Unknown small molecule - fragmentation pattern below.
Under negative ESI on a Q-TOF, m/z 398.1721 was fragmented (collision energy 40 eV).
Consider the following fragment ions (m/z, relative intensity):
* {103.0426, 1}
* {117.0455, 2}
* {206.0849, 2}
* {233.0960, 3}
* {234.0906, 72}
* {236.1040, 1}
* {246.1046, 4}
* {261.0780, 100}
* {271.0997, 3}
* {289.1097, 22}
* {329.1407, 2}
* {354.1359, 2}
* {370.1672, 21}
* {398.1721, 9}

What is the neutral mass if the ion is [M-H]-? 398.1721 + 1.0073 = 399.1794 Da.
Taking C22H21N7O from the 94 candidates at 10 ppm (-3.5 ppm error, RDBE 16).
Fragment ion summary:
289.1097 C17H13N4O-, loss of C5H7N3
271.0997 C17H11N4-, loss of C5H9N3O
261.0780 C15H9N4O-, loss of C7H11N3
Fragments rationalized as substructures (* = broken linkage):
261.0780 *C(=O)Nc1ccc(-c2nc(-c3ccccc3)n[nH]2)cc1
Verdict: 1-methyl-N-[4-(3-phenyl-1H-1,2,4-triazol-5-yl)phenyl]-4,5,6,7-tetrahydro-1H-1,2,3-benzotriazole-6-carboxamide, formula C22H21N7O, SMILES Cn1nnc2c1CC(C(=O)Nc1ccc(-c3nc(-c4ccccc4)n[nH]3)cc1)CC2.
